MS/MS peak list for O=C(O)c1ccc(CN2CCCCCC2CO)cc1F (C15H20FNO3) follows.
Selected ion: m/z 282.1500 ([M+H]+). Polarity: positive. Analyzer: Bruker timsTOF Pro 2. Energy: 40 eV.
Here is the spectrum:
strong (>30%): 125.040 [C7H6FO+] 153.035 [C8H6FO2+]
medium (5-30%): 98.097 [C6H12N+] 105.034 [C7H5O+] 128.108 [C7H14NO+]
weak (<5%): 77.039 112.113 [C7H14N+]
